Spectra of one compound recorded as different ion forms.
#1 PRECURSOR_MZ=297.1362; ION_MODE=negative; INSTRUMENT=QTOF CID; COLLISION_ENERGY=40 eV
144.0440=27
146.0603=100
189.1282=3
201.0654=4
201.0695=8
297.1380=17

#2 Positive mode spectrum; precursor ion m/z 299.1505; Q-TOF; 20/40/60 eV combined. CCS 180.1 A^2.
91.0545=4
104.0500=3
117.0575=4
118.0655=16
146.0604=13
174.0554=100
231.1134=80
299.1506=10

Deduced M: 298.1435 from 297.1362 as [M-H]-, 298.1432 from 299.1505 as [M+H]+.
Proposed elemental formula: C16H18N4O2
Which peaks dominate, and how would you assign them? from the [M-H]- precursor, 201.0654 C11H9N2O2-, 146.0603 C9H8NO-, 144.0440 C9H6NO-
Structure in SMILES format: c1cc(C(=O)NCCCn2ccnc2)cc2c1NC(=O)CC2
